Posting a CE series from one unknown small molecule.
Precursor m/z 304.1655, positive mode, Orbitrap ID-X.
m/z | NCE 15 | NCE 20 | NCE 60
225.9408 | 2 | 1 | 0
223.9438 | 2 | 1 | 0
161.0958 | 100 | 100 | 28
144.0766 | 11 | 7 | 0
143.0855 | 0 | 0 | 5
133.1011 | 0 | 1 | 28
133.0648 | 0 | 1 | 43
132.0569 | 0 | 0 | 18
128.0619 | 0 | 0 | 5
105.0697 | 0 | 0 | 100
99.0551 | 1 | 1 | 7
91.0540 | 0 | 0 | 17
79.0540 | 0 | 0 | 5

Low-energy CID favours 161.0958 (C11H13O+), whereas high-energy CID favours 105.0697 (C8H9+).
adduct: [M+H]+
fragments: 161.0958 C11H13O+, 144.0766 C5H10N3O2+, 133.1011 C10H13+, 133.0648 C9H9O+, 132.0569 C9H8O+, 105.0697 C8H9+, 91.0540 C7H7+
formula: C16H21N3O3
smiles: CCc1cccc2c1OCCC2NC(=O)N1CCNC(=O)C1
